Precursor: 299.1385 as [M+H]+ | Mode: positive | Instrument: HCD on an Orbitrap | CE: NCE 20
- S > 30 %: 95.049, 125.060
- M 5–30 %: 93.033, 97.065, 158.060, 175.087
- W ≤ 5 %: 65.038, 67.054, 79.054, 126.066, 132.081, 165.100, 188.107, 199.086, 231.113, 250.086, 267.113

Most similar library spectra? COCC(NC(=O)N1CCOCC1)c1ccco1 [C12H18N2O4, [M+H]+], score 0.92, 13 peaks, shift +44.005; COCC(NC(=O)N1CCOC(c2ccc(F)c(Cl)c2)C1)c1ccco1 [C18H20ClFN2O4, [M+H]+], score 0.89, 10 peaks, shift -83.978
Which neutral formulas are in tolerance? C15H20F2N2S (-1.0 ppm), C11H19N6O2P (+1.7 ppm), C17H18N2O3 (-1.7 ppm); 16 CHNOPSFCl formulas within 5 ppm
Molecular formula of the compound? C17H18N2O3
Note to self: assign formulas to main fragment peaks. 175.087 C10H11N2O+; 158.060 C10H8NO+; 132.081 C9H10N+; 125.060 C7H9O2+; 97.065 C6H9O+; 95.049 C6H7O+; 93.033 C6H5O+; 79.054 C6H7+
Compound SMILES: COCC(NC(=O)c1cc2cccc(C)c2[nH]1)c1ccco1
